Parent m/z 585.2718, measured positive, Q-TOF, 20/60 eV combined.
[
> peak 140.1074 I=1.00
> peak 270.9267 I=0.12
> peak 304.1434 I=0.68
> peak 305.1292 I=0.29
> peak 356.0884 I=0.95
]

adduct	[2M+Na]+
formula	C18H19NO2
precursor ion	C36H38N2NaO4+
name	N-(3-methoxyphenyl)-1,2,3,4-tetrahydronaphthalene-1-carboxamide
smiles	COc1cccc(NC(=O)C2CCCc3ccccc32)c1
